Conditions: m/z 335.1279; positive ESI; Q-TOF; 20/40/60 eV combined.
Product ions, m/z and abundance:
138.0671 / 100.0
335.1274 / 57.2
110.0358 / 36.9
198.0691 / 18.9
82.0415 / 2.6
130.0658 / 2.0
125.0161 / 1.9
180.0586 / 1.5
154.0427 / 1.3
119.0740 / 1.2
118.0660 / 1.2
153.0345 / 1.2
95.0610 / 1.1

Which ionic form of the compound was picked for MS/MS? [M+H]+. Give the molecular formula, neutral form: C16H19ClN4O2. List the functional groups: urea; benzene ring; morpholine; pyrazole; aryl chloride. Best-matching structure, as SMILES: CCn1cc(NC(=O)N2CCOC(c3cccc(Cl)c3)C2)cn1.
